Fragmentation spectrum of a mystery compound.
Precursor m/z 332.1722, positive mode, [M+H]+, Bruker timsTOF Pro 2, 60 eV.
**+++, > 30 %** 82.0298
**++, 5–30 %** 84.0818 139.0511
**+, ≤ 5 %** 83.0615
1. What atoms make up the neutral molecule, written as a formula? C16H21N5O3
2. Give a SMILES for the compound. Cc1nccn1C1CCCN(C(=O)Cn2ccc(=O)n(C)c2=O)C1
